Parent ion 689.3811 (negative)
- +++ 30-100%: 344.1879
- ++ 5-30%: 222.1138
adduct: [2M-H]-
formula: C20H27NO4
fragments: 344.1879 C20H26NO4-; 222.1138 C12H16NO3-
smiles: Cc1cccc(C)c1OCC(C)NC(=O)C12CCC(C(=O)O)(CC1)C2
name: 4-{[1-(2,6-dimethylphenoxy)propan-2-yl]carbamoyl}bicyclo[2.2.1]heptane-1-carboxylic acid
instrument: Bruker timsTOF Pro 2
collision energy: 40 eV
ccs: 268.8
